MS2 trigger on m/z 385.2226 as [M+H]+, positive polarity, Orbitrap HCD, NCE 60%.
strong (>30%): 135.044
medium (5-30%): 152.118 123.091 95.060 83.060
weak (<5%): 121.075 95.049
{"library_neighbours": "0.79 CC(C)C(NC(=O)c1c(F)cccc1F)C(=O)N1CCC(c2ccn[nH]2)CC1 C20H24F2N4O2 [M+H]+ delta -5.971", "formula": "C21H28N4O3", "fragments": "152.118 C8H14N3+; 135.044 C8H7O2+; 123.091 C7H11N2+", "diagnostic_ions": "135.044 = methylenedioxybenzyl or methoxybenzoyl", "smiles": "COc1ccccc1C(=O)NC(C(=O)N1CCC(c2nccn2C)C1)C(C)C"}
